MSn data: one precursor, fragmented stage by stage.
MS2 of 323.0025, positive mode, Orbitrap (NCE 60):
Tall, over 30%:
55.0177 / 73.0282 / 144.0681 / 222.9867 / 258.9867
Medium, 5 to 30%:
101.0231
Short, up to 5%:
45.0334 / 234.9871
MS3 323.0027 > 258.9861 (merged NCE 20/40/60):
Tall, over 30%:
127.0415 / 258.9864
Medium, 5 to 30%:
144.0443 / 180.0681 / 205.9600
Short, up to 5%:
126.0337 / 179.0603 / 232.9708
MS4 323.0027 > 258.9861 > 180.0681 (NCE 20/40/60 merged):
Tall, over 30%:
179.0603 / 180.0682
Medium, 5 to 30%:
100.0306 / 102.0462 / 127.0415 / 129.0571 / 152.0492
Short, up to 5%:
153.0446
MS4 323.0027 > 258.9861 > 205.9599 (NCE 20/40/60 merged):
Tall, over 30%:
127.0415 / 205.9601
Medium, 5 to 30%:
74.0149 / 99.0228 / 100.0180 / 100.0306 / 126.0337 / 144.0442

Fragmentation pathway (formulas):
C13H12BrN2O3+ -(CH4O3)-> C12H8BrN2+ -(Br)-> C12H8N2+
C13H12BrN2O3+ -(CH4O3)-> C12H8BrN2+ -(C3H3N)-> C9H5BrN+
1. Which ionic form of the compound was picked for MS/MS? [M+H]+
2. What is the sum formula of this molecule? C13H11BrN2O3
3. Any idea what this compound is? 4-[(5-bromo-8-quinolinyl)amino]-4-oxobutanoic acid
4. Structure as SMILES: c12ncccc1c(Br)ccc2NC(=O)CCC(=O)O
